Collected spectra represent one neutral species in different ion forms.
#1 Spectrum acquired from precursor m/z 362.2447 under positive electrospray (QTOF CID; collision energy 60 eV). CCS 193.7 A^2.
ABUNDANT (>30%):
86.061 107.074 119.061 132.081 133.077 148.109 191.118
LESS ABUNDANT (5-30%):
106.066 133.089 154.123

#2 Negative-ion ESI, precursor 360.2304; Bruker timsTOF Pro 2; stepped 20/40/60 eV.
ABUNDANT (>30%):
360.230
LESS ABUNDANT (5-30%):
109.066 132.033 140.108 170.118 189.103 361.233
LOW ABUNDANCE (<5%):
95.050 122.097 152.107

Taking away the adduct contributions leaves 361.2374 from 362.2447 as [M+H]+, 361.2377 from 360.2304 as [M-H]-.
Question: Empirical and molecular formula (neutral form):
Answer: C20H31N3O3
Question: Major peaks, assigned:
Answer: from the [M-H]- precursor, 189.103 C11H13N2O-, 170.118 C9H16NO2-, 140.108 C8H14NO-, 132.033 C7H4N2O-, 109.066 C7H9O-
Question: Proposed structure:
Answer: CC(C)(C)c1ccncc1CNC(=O)N1CCOCC1C1CCCC1O
